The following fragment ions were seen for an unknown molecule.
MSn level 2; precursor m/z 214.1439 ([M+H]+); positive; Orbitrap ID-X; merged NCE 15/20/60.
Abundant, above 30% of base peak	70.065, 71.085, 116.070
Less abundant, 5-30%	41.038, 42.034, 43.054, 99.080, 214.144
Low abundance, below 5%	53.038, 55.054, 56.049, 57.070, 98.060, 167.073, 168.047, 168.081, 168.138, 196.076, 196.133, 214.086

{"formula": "C11H19NO3", "smiles": "CC(C)C(C)C(=O)NC1(C(=O)O)CCC1"}
